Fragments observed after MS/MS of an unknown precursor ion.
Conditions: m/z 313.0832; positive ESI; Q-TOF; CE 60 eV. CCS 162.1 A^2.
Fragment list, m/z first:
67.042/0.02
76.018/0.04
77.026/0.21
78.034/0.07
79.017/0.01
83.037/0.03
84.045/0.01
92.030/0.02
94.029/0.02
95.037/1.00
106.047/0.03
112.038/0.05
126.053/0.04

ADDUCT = [M+H]+
FORMULA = C11H15F3N2O3S
SMILES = CCOc1ccc(S(=O)(=O)N(CC)CC(F)(F)F)cn1
